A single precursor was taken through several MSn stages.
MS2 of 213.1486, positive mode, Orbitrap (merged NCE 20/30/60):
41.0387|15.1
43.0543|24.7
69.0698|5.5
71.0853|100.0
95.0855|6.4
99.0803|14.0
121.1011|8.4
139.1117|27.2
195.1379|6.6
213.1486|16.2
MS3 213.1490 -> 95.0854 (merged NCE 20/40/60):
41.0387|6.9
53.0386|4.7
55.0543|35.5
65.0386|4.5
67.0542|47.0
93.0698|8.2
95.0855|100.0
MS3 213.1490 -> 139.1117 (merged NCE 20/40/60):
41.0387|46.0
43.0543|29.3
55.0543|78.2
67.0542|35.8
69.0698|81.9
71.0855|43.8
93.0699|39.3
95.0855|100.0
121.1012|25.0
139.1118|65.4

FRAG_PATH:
C12H21O3+ -(C5H10O3)-> C7H11+
C12H21O3+ -(C3H6O2)-> C9H15O+
Q: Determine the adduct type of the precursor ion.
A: [M+H-H2O]+
Q: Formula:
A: C12H22O4
Q: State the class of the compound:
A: Organoheterocyclic compounds > Oxolanes
Q: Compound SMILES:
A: CCC(O)C(C)C1CCC(C(C)C(=O)O)O1
